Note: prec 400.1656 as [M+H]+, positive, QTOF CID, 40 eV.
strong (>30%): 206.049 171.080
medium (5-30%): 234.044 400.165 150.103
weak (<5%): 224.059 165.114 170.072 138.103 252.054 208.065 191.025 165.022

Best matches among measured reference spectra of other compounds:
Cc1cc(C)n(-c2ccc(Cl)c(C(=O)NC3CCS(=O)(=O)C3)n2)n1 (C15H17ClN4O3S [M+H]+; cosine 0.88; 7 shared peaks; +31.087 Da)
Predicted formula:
C19H22ClN7O
Can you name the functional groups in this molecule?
amide; pyridine; piperidine; pyrazole; aryl chloride
Annotated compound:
3-chloro-6-(3,5-dimethyl-1H-pyrazol-1-yl)-2-[3-(5-methyl-1H-1,2,4-triazol-3-yl)piperidine-1-carbonyl]pyridine
Predicted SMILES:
Cc1cc(C)n(-c2ccc(Cl)c(C(=O)N3CCCC(c4n[nH]c(C)n4)C3)n2)n1
